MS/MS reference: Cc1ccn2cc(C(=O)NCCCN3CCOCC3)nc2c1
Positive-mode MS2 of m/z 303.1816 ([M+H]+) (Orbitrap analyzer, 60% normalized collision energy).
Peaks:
strong (>30%): 177.0657
medium (5-30%): 188.0817 [C10H10N3O+] 158.0710 [C9H8N3+] 216.1131 [C12H14N3O+]
weak (<5%): 159.0551 [C9H7N2O+]
